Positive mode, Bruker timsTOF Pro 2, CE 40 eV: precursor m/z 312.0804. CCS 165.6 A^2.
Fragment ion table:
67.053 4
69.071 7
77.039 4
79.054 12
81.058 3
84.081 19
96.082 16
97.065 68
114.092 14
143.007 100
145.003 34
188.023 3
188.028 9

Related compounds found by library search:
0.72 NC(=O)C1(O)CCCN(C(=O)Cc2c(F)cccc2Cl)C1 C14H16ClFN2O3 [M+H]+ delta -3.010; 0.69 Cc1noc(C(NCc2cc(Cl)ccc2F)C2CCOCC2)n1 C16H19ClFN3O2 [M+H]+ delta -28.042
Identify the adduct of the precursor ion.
[M+H-NH3]+
Calc. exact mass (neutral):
328.0990
Predicted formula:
C15H18ClFN2O3
Interpreted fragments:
143.007 C7H5ClF+, 114.092 C6H12NO+, 97.065 C6H9O+, 96.082 C6H10N+, 84.081 C5H10N+
Best-matching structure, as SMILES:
NC(=O)C1(CNC(=O)Cc2c(F)cccc2Cl)CCOCC1
What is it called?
4-{[2-(2-chloro-6-fluorophenyl)acetamido]methyl}oxane-4-carboxamide
